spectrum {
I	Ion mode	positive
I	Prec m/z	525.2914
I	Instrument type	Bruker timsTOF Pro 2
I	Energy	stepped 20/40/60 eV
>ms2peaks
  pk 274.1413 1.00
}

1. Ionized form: [2M+Na]+
2. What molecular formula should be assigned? C14H21NO3
3. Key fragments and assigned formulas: 274.1413 C14H21NNaO3+
